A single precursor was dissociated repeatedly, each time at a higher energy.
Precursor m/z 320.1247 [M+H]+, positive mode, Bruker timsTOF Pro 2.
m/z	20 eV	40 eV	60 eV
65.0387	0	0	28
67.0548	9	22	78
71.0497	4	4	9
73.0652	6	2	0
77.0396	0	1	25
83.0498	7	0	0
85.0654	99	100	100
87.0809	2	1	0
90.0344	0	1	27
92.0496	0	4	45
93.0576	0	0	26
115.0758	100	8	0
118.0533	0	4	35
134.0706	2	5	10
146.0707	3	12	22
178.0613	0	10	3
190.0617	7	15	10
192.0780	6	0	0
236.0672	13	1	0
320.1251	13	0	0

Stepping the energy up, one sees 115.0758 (C6H11O2+) lose its lead to 85.0654 (C5H9O+).
FRAGMENTS	236.0672 C10H10N3O4+, 190.0617 C9H8N3O2+, 118.0533 C7H6N2+, 115.0758 C6H11O2+, 93.0576 C6H7N+, 92.0496 C6H6N+, 90.0344 C6H4N+, 85.0654 C5H9O+
FORMULA	C15H17N3O5
NAME	N-[3-(5-oxo-4,5-dihydro-1,2,4-oxadiazol-3-yl)phenyl]-2-[(oxolan-2-yl)methoxy]acetamide
SMILES	c1c(NC(=O)COCC2CCCO2)cccc1-c1noc(=O)[nH]1
